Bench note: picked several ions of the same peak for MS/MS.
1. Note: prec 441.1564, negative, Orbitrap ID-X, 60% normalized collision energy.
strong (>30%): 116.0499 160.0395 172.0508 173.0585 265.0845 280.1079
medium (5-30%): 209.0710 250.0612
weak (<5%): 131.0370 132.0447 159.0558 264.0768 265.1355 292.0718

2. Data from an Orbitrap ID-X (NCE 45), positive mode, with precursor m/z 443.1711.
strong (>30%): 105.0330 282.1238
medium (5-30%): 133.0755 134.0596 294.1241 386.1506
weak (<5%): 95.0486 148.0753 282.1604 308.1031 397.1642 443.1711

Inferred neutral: 442.1637 from 441.1564 as [M-H]-, 442.1638 from 443.1711 as [M+H]+
{"formula": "C25H22N4O4", "fragments": "from the [M+H]+ precursor, 308.1031 C17H14N3O3+, 282.1238 C16H16N3O2+, 134.0596 C8H8NO+, 133.0755 C8H9N2+, 105.0330 C7H5O+", "smiles": "COc1ccc(-n2c(C)nc3ccc(NC(=O)CNC(=O)c4ccccc4)cc3c2=O)cc1"}
